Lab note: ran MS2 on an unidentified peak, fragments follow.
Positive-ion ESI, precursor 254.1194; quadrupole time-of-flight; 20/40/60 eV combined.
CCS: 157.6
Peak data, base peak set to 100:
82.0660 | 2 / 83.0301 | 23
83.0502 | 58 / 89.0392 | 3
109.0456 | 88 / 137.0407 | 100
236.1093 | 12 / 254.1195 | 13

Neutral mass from [M+H]+: 254.1194 - 1.0073 = 253.1121 Da.
10 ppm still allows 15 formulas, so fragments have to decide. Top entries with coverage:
C13H16FNO3 +2.8 ppm, 100%
C7H17FN5O2P +6.9 ppm, 68%
C11H13F2N5 -7.0 ppm, 61%
C6H13F2N7O2 +8.9 ppm, 100%
Explained-intensity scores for C13H16FNO3 and C6H13F2N7O2 are indistinguishable; the molecular formula is C13H16FNO3 (+2.8 ppm, RDBE 6).
Given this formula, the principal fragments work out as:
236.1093 C13H15FNO2+, loss of water (H2O)
137.0407 C8H6FO+, loss of C5H11NO2
109.0456 C7H6F+, loss of C6H11NO3; fluorobenzyl
83.0502 C5H7O+, loss of C8H10FNO2
The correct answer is 3-fluoro-N-[(3-hydroxyoxolan-3-yl)methyl]-5-methylbenzamide, C13H16FNO3, SMILES Cc1cc(F)cc(C(=O)NCC2(O)CCOC2)c1.
